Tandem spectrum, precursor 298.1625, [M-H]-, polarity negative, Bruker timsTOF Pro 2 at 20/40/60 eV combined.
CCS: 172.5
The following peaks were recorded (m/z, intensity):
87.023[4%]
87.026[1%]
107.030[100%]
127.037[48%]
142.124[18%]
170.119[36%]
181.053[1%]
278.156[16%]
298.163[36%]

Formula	C16H23F2NO2
Smiles	CCC(CC)(CCO)CNC(=O)c1cc(C)c(F)cc1F
Name	N-(2,2-diethyl-4-hydroxybutyl)-2,4-difluoro-5-methylbenzamide
